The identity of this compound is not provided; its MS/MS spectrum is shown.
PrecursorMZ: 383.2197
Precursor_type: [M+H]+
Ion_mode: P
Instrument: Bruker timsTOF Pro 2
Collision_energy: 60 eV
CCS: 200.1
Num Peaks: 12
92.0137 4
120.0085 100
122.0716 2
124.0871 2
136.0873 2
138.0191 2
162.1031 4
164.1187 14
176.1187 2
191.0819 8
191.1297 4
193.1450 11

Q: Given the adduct [M+H]+, what is the neutral mass? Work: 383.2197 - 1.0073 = 382.2124 Da.
Filtering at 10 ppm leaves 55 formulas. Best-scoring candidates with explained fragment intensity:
C17H27FN6O3 -1.2 ppm, 100%
C20H26N6O2 +1.8 ppm, 100%
C18H31N4O3P -2.5 ppm, 100%
C19H31ClN4O2 -3.0 ppm, 100%
C19H30N2O6 +5.3 ppm, 100%
The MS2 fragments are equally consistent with C20H26N6O2 and with C19H30N2O6; C20H26N6O2 is the formula (+1.8 ppm, RDBE 11).
Subformula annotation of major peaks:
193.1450 C10H17N4+, loss of C10H10N2O2
191.1297 C10H15N4+, loss of C10H12N2O2
191.0819 C10H11N2O2+, loss of C10H16N4
164.1187 C9H14N3+, loss of C11H13N3O2
162.1031 C9H12N3+, loss of C11H15N3O2
120.0085 C6H2NO2+, loss of C14H25N5
92.0137 C5H2NO+, loss of C15H25N5O
Assigned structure O=C(c1c[nH]c(C(=O)N2CCCC2)c1)N1CCCC(c2n[nH]c(C3CC3)n2)C1; molecular formula C20H26N6O2.
